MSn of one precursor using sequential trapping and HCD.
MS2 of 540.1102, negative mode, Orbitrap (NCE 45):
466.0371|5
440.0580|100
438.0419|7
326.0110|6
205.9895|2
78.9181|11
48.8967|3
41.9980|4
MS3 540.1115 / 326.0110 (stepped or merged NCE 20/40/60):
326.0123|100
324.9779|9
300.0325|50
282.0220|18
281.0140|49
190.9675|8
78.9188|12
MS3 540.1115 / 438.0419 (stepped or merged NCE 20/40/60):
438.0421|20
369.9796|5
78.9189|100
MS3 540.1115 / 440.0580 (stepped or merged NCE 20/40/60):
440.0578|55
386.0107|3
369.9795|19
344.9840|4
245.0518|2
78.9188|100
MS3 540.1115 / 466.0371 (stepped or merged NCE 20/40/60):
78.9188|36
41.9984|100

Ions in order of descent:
C27H25BrF2N3O2-, minus C5H10O2 gives C22H15BrF2N3-
C27H25BrF2N3O2-, minus C5H8O2 gives C22H17BrF2N3-
C27H25BrF2N3O2-, minus C4H10O gives C23H15BrF2N3O-
Adduct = [M-H]-
Formula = C27H26BrF2N3O2
Smiles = C1CC12CC(c1ncc(-c3ccc4c(c3)C(F)(F)c3cc(Br)ccc3-4)[nH]1)N(C(=O)OC(C)(C)C)C2
